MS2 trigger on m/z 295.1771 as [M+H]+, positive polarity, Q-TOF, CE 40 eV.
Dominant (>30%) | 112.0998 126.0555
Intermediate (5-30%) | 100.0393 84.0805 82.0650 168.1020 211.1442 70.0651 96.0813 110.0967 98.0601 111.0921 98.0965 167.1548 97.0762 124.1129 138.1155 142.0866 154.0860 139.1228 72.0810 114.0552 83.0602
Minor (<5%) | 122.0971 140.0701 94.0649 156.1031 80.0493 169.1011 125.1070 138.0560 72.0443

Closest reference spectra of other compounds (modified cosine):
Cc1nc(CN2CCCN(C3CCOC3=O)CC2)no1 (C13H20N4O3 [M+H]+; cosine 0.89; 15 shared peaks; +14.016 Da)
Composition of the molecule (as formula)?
C14H22N4O3
Which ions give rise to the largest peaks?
126.0555 C6H8NO2+, 112.0998 C6H12N2+, 100.0393 C4H6NO2+, 84.0805 C5H10N+, 82.0650 C5H8N+
Loss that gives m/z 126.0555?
C8H15N3O
Ring/double-bond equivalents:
6
Write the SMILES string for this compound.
Cc1nc(CN2CCCN(C3CC(C)OC3=O)CC2)no1
Chemical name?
5-methyl-3-{4-[(5-methyl-1,2,4-oxadiazol-3-yl)methyl]-1,4-diazepan-1-yl}oxolan-2-one
